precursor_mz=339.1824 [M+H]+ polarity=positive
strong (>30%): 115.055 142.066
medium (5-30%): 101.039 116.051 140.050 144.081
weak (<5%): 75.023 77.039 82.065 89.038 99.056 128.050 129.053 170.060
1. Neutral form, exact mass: 338.1743
2. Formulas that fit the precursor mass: C11H24ClFN8O (+1.7 ppm), C17H27N2O3P (-2.4 ppm), C19H22N4O2 (+2.5 ppm), C9H20F2N10O2 (+3.7 ppm); 38 CHNOPSFCl formulas within 10 ppm
3. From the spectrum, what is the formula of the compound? C19H22N4O2
4. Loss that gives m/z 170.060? C8H15N3O
5. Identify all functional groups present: amide, urea, benzene ring, pyridine, piperidine
6. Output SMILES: C1(N2CCNC2=O)CCCN(C(=O)c2cc(C)nc3ccccc23)C1
7. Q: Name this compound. 1-[1-(2-methylquinoline-4-carbonyl)piperidin-3-yl]imidazolidin-2-one
8. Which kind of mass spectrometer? Bruker timsTOF Pro 2
9. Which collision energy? 60 eV
10. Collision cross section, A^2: 178.3
